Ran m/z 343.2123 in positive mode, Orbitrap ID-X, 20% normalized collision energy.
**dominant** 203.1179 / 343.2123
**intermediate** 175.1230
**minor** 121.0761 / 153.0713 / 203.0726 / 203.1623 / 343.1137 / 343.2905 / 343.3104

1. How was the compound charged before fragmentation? [M+H]+
2. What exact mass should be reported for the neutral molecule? 342.2056
3. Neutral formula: C19H26N4O2
4. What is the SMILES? n1cc(C)ccc1N1CCC(C(=O)N2CCN(C3CC3)C(=O)C2)CC1
